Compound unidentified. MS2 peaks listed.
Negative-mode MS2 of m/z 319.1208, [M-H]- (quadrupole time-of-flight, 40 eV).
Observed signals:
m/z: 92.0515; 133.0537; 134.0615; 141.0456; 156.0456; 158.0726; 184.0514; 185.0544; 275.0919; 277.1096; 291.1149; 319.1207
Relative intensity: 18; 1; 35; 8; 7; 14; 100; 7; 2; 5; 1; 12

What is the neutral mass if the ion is [M-H]-? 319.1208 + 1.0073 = 320.1281 Da.
The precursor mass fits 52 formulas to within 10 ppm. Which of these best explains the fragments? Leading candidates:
C15H17FN4O3 -1.2 ppm, 97%
C18H16N4O2 +2.3 ppm, 97%
C16H21N2O3P -2.8 ppm, 99%
C13H17ClN8 +5.0 ppm, 97%
Fragment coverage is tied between C18H16N4O2 and C16H21N2O3P; the assignment is C18H16N4O2 (+2.3 ppm, RDBE 13).
Here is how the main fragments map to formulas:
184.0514 C10H6N3O-, loss of C8H9NO
158.0726 C9H8N3-, loss of C9H7NO2
141.0456 C9H5N2-, loss of C9H10N2O2
134.0615 C8H8NO-, loss of C10H7N3O
92.0515 C6H6N-, loss of C12H9N3O2
Substructures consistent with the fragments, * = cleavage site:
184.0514 *C(=O)Nc1ccc(-c2cc[nH]n2)cc1
158.0726 *Nc1ccc(-c2cc[nH]n2)cc1
141.0456 *c1ccc(-c2cc[nH]n2)cc1
134.0615 *c1ccc(NC(C)=O)cc1
Final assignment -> 4-acetamido-N-[4-(1H-pyrazol-3-yl)phenyl]benzamide, C18H16N4O2, CC(=O)Nc1ccc(C(=O)Nc2ccc(-c3cc[nH]n3)cc2)cc1
